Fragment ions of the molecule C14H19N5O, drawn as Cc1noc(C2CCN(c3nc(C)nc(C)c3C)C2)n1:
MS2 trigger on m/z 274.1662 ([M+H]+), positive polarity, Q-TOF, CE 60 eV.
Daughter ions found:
strong (>30%): 150.1031 109.0764
medium (5-30%): 190.1347 162.1025 148.0871 135.0921 123.0914 122.0842 121.0764 108.0813 95.0608 93.0577 83.0240 82.0653 80.0498 68.0498
Collision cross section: 166.3
